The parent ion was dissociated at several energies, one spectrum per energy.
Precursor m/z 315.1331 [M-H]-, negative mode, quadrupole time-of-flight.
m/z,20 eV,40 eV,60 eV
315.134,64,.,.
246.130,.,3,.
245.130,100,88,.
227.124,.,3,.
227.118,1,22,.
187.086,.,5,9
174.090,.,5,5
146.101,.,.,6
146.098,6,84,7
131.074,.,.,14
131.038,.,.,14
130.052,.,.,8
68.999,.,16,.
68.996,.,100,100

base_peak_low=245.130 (C14H17N2O2-); base_peak_high=68.996 (CF3-)
FORMULA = C15H19F3N2O2
SMILES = CN(CC(O)C(F)(F)F)C(=O)c1cc(C2CC2)[nH]c1C1CC1
